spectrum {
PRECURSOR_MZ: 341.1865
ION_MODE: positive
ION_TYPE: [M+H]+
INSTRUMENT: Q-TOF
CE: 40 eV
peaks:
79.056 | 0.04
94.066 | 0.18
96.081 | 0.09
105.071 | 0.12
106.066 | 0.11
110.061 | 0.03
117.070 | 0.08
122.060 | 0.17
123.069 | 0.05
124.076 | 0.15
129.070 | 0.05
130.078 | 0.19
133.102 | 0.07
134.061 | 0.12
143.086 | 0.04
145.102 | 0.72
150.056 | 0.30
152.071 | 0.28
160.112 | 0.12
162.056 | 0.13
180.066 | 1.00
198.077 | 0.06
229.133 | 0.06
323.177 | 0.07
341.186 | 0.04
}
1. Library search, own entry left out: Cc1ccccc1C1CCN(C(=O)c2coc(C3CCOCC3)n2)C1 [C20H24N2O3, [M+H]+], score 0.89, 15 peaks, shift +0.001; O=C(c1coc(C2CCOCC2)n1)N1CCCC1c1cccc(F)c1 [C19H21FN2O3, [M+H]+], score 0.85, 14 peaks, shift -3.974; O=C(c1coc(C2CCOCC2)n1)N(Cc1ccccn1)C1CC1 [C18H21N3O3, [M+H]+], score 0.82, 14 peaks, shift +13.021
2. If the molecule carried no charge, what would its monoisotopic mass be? 340.1787
3. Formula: C20H24N2O3
4. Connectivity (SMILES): Cc1cc(C)c2c(c1)CCN(C(=O)c1coc(C3CCOCC3)n1)C2
